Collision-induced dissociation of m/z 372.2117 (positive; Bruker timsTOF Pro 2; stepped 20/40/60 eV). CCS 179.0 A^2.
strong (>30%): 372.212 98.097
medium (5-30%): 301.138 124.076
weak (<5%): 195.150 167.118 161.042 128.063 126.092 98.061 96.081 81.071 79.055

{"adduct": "[M+H]+", "formula": "C21H29N3OS", "fragments": "301.138 C17H21N2OS+, 195.150 C11H19N2O+, 161.042 C10H9S+, 124.076 C7H10NO+, 98.097 C6H12N+, 96.081 C6H10N+, 81.071 C6H9+", "neutral_losses": "C4H9N (pyrrolidine) to 301.138", "smiles": "O=C(NCCc1csc2ccccc12)N1CCCC(N2CCCC2)CC1"}
